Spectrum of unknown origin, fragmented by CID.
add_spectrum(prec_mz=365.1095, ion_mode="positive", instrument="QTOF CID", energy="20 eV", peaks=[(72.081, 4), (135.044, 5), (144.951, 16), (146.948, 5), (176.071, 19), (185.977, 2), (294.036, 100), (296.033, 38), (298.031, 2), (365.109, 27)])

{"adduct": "[M+H]+", "fragments": "294.036 C14H13ClNO2S+, 176.071 C10H10NO2+, 144.951 C5H2ClOS+, 72.081 C4H10N+", "formula": "C18H21ClN2O2S", "rdbe": "9", "smiles": "c1cccc(OC)c1C(CNC(=O)c1ccc(Cl)s1)N1CCCC1"}
